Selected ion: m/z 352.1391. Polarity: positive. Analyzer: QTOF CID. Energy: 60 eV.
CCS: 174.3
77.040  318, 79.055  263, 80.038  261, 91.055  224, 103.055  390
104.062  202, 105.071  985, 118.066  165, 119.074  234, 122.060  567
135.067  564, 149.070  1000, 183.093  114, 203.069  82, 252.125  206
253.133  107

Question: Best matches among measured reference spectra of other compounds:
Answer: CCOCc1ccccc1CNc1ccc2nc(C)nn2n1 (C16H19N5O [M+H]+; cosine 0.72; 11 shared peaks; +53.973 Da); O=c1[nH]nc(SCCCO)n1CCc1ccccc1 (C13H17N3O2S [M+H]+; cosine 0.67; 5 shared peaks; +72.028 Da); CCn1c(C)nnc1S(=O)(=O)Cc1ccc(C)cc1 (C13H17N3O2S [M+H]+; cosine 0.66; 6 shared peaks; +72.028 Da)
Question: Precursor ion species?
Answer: [M+H]+
Question: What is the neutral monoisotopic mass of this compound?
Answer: 351.1307
Question: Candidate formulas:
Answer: C12H22ClN5O5 (+2.5 ppm), C10H24ClF2N5O2S (+3.1 ppm), C16H16F3N5O (+3.2 ppm), C15H24ClF2N3S (-8.3 ppm); 66 CHNOPSFCl formulas within 10 ppm
Question: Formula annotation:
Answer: C16H16F3N5O
Question: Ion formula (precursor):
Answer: C16H17F3N5O+
Question: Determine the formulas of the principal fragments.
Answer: 252.125 C14H14N5+; 203.069 C10H10F3O+; 77.040 C3H6FO+
Question: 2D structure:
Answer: Cc1nc2ccc(NCc3cccc(COCC(F)(F)F)c3)nn2n1
